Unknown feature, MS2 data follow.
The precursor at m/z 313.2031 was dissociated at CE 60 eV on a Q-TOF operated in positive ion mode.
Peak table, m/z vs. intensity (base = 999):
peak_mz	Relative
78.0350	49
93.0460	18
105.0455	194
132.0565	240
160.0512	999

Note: [M+H]+ assumed; M = 313.2031 - 1.0073 = 312.1958 Da.
My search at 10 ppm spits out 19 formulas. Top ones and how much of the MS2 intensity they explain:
C15H25FN4O2 -1.1 ppm, 100%
C18H24N4O +2.6 ppm, 100%
C16H29N2O2P -2.7 ppm, 100%
C17H29ClN2O -3.3 ppm, 87%
Parsimony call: C18H24N4O (+2.6 ppm, RDBE 9) beats C15H25FN4O2, which covers the fragments equally but needs more heteroatom kinds.
Peak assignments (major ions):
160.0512 C8H6N3O+, loss of C10H19N
132.0565 C7H6N3+, loss of C11H19NO
Which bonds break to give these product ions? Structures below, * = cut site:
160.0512 *C(=O)c1cnn2ccc(C)nc12
132.0565 *c1cnn2ccc(C)nc12
Candidate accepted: Cc1ccn2ncc(C(=O)N3CC4(C)CC3CC(C)(C)C4)c2n1, C18H24N4O.
